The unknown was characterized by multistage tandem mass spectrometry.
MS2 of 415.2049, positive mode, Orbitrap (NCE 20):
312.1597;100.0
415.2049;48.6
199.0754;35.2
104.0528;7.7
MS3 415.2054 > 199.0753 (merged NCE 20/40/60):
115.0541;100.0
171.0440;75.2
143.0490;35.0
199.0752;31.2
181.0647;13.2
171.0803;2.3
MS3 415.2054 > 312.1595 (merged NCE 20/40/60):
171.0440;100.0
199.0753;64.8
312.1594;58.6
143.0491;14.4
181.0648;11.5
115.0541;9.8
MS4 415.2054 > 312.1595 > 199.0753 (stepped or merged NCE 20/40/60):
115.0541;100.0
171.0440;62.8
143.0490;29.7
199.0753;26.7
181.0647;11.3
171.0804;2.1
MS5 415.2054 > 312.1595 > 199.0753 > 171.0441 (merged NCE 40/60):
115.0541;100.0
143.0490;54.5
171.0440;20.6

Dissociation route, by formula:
C23H31N2O3S+ -(C10H20N2OS)-> C13H11O2+
C23H31N2O3S+ -(C4H9NS)-> C19H22NO3+ -(C6H11NO)-> C13H11O2+ -(C2H4)-> C11H7O2+
adduct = [M+H]+
formula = C23H30N2O3S
smiles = C1COCCC1(CNC(=O)c1c(OCC)ccc2ccccc12)N1CCSCC1
